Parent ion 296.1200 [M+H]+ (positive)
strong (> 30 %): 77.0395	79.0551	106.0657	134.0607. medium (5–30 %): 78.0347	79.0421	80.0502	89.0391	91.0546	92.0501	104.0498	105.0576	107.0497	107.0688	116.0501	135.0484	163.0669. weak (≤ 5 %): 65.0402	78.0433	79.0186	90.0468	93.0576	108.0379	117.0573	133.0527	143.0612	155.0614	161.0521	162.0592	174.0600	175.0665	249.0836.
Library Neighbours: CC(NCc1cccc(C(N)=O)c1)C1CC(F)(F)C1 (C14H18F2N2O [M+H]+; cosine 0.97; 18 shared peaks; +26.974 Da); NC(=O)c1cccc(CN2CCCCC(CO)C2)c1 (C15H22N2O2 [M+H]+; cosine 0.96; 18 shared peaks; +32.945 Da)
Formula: C17H14FN3O
Fragments: 163.0669 C9H8FN2+, 162.0592 C9H7FN2+, 134.0607 C8H8NO+, 107.0497 C7H7O+, 105.0576 C7H7N+, 104.0498 C7H6N+, 91.0546 C7H7+, 89.0391 C7H5+
Smiles: NC(=O)c1cccc(CNc2ccnc3c(F)cccc23)c1
Instrument: Bruker timsTOF Pro 2
Collision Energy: 60 eV
Ccs: 169.7
